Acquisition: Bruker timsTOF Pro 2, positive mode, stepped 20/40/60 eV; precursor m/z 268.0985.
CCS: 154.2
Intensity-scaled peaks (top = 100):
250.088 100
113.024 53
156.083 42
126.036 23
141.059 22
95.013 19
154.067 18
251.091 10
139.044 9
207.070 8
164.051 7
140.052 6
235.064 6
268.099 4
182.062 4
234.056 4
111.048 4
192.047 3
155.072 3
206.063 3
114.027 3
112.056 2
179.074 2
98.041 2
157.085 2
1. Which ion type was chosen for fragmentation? [M+H]+
2. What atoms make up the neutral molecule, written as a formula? C13H14FNO4
3. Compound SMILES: C(=O)(O)C1(C(=O)N(C)c2ccc(OC)c(F)c2)CC1
